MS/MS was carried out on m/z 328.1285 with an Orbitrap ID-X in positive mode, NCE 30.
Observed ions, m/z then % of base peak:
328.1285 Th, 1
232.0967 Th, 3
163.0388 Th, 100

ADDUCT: [M+H]+
NEUTRAL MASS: 327.1219
CANDIDATE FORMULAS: C17H17N3O4 (-2.1 ppm), C8H16F3N9S (+3.3 ppm), C10H23ClN5O3P (-4.5 ppm), C12H20F3N3O2S (-4.9 ppm); 25 CHNOPSFCl formulas within 5 ppm
FORMULA: C17H17N3O4
RDBE: 11
SMILES: O=C(c1cccc2c1OCCO2)N1CCC(Oc2cnccn2)C1
